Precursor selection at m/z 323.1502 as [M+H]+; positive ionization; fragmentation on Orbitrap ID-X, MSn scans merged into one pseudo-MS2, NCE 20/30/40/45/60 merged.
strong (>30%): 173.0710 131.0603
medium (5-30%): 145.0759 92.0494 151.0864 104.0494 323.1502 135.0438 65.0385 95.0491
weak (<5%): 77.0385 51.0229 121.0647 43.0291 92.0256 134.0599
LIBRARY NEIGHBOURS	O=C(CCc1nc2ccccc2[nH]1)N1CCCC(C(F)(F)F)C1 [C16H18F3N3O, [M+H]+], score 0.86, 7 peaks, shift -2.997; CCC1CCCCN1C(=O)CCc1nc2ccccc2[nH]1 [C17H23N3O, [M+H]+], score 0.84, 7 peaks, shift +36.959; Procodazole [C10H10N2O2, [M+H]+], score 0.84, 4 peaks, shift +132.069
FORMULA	C18H18N4O2
FRAGMENTS	173.0710 C10H9N2O+, 151.0864 C8H11N2O+, 145.0759 C9H9N2+, 131.0603 C8H7N2+, 92.0494 C6H6N+
GROUPS	amide, methoxy, benzene ring, imidazole
SMILES	COc1ccc(C=NNC(=O)CCc2nc3ccccc3[nH]2)cc1
